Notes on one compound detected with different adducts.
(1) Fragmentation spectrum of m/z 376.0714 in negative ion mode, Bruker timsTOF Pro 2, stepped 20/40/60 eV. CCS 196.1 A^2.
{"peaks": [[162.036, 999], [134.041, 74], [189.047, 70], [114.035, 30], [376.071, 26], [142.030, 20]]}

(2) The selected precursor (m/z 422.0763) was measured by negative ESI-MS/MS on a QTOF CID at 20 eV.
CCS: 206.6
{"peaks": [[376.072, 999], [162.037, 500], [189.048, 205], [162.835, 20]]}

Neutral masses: 377.0787 from 376.0714 as [M-H]-; 377.0781 from 422.0763 as [M+HCOO]-.
{"formula": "C18H11F4N3O2", "fragments": "from the [M-H]- precursor, 189.047 C10H6FN2O-", "smiles": "O=C(Nc1ccccc1C(F)(F)F)c1nn(-c2ccc(F)cc2)ccc1=O"}
